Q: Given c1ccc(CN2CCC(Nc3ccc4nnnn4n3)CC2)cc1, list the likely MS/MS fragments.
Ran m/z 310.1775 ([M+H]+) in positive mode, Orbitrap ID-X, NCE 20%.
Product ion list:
| m/z | rel. int. | ion |
|---|---|---|
| 91.054 | 100 | C7H7+ |
| 174.128 | 69 | C12H16N+ |
| 146.096 | 36 | C10H12N+ |
| 172.112 | 17 | C12H14N+ |
| 120.081 | 13 | C8H10N+ |
| 310.178 | 11 | C16H20N7+ |
| 82.065 | 5 | C5H8N+ |
| 163.098 | 4 |  |
| 199.098 | 4 |  |
| 84.081 | 4 | C5H10N+ |
| 201.114 | 3 |  |
| 175.136 | 3 | C12H17N+ |
| 117.070 | 3 | C9H9+ |
| 42.034 | 3 | C2H4N+ |
| 118.065 | 2 | C8H8N+ |
| 111.066 | 2 |  |
